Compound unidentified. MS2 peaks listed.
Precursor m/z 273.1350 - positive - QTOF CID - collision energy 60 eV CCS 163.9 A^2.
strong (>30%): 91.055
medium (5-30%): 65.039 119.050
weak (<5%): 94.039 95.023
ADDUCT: [M+H]+
FORMULA: C14H16N4O2
SMILES: c1(C(=O)NCCNC(=O)c2ccn[nH]2)ccccc1C
